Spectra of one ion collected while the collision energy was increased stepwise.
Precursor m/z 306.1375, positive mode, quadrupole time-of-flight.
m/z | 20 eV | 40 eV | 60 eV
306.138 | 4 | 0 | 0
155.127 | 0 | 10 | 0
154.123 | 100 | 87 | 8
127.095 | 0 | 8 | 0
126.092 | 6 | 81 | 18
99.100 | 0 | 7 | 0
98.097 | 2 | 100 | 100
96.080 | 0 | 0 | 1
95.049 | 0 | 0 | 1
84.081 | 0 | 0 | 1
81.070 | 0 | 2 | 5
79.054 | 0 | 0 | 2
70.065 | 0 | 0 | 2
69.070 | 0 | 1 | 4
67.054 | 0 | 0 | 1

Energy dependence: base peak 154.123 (C9H16NO+) at low CE -> 98.097 (C6H12N+) at high CE.
adduct	[M+H]+
fragments	154.123 C9H16NO+; 126.092 C7H12NO+; 98.097 C6H12N+
formula	C16H20ClN3O
name	2-chloro-4-{[3-(2-oxoazepan-1-yl)propyl]amino}benzonitrile
smiles	N#Cc1ccc(NCCCN2CCCCCC2=O)cc1Cl
